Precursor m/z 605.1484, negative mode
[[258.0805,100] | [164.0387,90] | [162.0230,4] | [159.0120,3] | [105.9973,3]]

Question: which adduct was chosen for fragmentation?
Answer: [2M-H]-
Question: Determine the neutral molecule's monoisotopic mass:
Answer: 303.0777
Question: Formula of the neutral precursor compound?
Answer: C12H17NO6S
Question: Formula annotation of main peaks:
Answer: 258.0805 C11H16NO4S-, 164.0387 C5H10NO3S-, 162.0230 C5H8NO3S-
Question: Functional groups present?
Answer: carboxylic acid, sulfonamide, morpholine, furan
Question: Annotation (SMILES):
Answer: Cc1cc(S(=O)(=O)N2CCOCC2CC(=O)O)c(C)o1
Question: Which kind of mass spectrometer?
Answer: Bruker timsTOF Pro 2
Question: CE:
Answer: 60 eV
Question: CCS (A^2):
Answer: 225.8
